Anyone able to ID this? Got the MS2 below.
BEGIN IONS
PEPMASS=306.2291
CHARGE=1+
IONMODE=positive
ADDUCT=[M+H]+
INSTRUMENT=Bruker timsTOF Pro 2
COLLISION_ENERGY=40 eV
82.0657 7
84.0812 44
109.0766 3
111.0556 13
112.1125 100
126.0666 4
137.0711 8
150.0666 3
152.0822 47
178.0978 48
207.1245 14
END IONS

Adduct [M+H]+ -> M = 306.2291 - 1.0073 = 305.2218 Da
Exam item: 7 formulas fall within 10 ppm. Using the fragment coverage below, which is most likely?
C16H27N5O +0.9 ppm, 100%
C16H35NS2 +2.4 ppm, 54%
C13H28FN5O2 -2.9 ppm, 52%
C14H32N3O2P -4.6 ppm, 52%
Second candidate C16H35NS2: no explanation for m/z 178.0978. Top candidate C16H27N5O: C9H12N3O+.
Fragment-based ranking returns C16H27N5O; error = +0.9 ppm, RDBE = 6.
Subformula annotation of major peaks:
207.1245 C10H15N4O+, loss of C6H13N
178.0978 C9H12N3O+, loss of C7H16N2
152.0822 C7H10N3O+, loss of C9H18N2
137.0711 C7H9N2O+, loss of C9H19N3
112.1125 C7H14N+, loss of C9H14N4O
111.0556 C5H7N2O+, loss of C11H21N3
84.0812 C5H10N+, loss of C11H18N4O
Likely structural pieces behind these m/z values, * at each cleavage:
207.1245 *CN1CCN(c2cc(OC)ncn2)CC1
178.0978 *CCN(CC*)c1cc(OC)ncn1
112.1125 *CCC1CCCN1C
111.0556 *c1cc(OC)ncn1
Matched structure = 4-methoxy-6-{4-[2-(1-methylpyrrolidin-2-yl)ethyl]piperazin-1-yl}pyrimidine, C16H27N5O, COc1cc(N2CCN(CCC3CCCN3C)CC2)ncn1
